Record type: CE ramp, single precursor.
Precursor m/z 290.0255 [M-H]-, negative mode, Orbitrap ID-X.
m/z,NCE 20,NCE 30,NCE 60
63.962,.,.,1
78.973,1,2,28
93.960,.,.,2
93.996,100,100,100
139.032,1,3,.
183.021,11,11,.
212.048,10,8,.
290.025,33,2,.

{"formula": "C11H14ClNO4S", "smiles": "CS(=O)(=O)NCC(Cc1ccc(Cl)cc1)C(=O)O"}
